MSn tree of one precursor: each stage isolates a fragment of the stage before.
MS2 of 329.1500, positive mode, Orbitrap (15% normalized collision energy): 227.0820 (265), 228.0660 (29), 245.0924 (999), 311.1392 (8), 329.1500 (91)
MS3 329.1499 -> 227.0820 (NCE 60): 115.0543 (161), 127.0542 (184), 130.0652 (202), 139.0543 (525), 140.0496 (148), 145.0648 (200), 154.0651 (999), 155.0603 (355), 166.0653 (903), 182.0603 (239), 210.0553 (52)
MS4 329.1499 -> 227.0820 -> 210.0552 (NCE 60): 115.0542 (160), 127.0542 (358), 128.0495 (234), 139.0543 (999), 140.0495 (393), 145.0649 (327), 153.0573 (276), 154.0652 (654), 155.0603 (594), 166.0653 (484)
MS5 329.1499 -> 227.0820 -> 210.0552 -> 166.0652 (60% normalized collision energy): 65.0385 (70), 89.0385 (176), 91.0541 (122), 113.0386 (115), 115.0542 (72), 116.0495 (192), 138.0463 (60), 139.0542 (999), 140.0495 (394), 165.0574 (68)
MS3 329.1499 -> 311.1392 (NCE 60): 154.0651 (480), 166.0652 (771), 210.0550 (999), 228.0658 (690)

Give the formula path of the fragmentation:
C18H21N2O4+ -(C5H10O2)-> C13H11N2O2+ -(H3N)-> C13H8NO2+ -(CO2)-> C12H8N+
C18H21N2O4+ -(H2O)-> C18H19N2O3+
Q: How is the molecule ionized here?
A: [M+H]+
Q: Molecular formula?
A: C18H20N2O4
Q: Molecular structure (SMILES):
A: CC(C)CC(=O)n1cc(C(N)=O)c(=O)cc1C(O)c1ccccc1
